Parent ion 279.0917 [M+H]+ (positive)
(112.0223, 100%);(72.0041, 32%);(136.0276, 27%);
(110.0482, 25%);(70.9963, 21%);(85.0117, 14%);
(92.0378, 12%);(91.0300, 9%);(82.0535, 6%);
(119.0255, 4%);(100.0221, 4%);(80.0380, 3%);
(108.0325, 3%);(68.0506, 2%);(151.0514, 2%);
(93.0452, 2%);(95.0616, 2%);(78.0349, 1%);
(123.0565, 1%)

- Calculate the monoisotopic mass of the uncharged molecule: 278.0837
- Formula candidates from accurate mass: C12H14N4O2S (+2.4 ppm), C11H19ClN2O2S (-4.1 ppm), C11H16ClF5 (-5.9 ppm), C9H12F2N4O4 (+6.3 ppm); 35 CHNOPSFCl formulas within 10 ppm
- Suggest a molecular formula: C12H14N4O2S
- What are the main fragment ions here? 136.0276 C6H4N2O2+; 112.0223 C5H6NS+; 110.0482 C5H6N2O+
- Neutral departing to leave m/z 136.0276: C6H11N2S
- Structure, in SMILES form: COc1ncccc1NC(=O)NCc1nc(C)cs1
- Which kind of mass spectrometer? Bruker timsTOF Pro 2
- Which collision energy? 60 eV
- Collision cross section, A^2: 163.9
